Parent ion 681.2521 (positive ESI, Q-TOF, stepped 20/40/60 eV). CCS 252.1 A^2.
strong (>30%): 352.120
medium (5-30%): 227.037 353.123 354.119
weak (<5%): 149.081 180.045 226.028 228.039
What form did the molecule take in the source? [2M+Na]+. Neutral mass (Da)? 329.1310. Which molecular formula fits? C16H19N5OS. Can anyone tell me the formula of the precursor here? C32H38N10NaO2S2+. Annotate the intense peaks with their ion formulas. 352.120 C16H19N5NaOS+, 227.037 C9H8N4NaS+, 180.045 C7H11NNaOS+. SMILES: CC(C)N1CCC(Sc2nnc3n(C)c4ccccc4n23)C1=O.
